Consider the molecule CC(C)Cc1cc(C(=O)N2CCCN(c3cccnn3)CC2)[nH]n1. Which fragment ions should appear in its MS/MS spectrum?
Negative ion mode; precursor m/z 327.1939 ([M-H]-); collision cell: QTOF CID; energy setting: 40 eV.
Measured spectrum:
66.035:47,93.045:4,94.041:31,118.041:35,120.056:19,123.093:100,134.072:5,149.105:4,
177.074:3,177.113:3,192.115:54,327.196:2
